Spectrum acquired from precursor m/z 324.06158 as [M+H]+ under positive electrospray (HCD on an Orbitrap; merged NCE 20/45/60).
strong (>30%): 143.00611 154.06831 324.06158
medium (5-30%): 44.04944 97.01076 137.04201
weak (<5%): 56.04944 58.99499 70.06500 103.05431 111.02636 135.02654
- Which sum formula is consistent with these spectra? C16H15ClFNOS
- Proposed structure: O=C(Cc1c(F)cccc1Cl)N1CCC(c2ccsc2)C1
